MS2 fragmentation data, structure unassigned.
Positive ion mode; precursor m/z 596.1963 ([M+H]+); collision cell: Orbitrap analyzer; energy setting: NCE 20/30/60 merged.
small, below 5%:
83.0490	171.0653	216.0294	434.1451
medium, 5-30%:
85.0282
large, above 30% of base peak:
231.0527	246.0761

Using [M+H]+, the arithmetic 596.1963 - 1.0073 gives 595.1890 Da for M.
Tolerance 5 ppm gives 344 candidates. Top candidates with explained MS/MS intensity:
C26H28F3N5O8 0.0 ppm, 100%
C32H29N5O5S +0.1 ppm, 100%
C24H30F5N5O5S +0.4 ppm, 100%
C27H33NO14 -1.8 ppm, 100%
Tie-break: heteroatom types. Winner C27H33NO14 (-1.8 ppm, RDBE 12); runner-up C26H28F3N5O8 needs more element kinds.
Consistent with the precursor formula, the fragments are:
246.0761 C13H12NO4+, loss of C14H22O10
231.0527 C12H9NO4+, loss of C15H25O10
171.0653 C8H11O4+, loss of C19H23NO10
85.0282 C4H5O2+, loss of C23H29NO12
Suggested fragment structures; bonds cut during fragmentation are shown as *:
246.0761 *Oc1ccc2c(OC)c3ccoc3nc2c1OC
171.0653 *C1OC(C)C(O)C(*)C1OC(C)=O
The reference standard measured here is Haplosidine, C27H33NO14, COc1c2ccoc2nc2c(OC)c(OC3OC(C)C(O)C(OC4OC(CO)C(O)C(O)C4O)C3OC(C)=O)ccc12.
Is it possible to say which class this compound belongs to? Organooxygen compounds / Carbohydrates and carbohydrate conjugates
